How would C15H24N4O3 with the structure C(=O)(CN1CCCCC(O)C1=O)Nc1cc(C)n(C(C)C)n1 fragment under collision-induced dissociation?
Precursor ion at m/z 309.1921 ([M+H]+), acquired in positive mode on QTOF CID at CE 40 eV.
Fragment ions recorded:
major [over 30%]: 114.092 [C6H12NO+] / 142.087 [C7H12NO2+]. moderate [5 to 30%]: 85.065 [C5H9O+] / 170.082 [C8H12NO3+]. minor [up to 5%]: 140.119 [C7H14N3+] / 70.065 [C4H8N+] / 98.072 [C4H8N3+] / 96.081 [C6H10N+].
Ion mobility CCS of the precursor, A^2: 177.3
